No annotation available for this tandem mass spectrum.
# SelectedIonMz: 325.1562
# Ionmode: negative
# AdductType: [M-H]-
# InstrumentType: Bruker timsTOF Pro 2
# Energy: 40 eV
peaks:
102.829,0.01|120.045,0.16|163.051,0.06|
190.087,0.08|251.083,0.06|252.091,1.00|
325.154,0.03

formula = C19H22N2O3
smiles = CC(C)(CO)C(NC(=O)c1ccc(C(N)=O)cc1)c1ccccc1
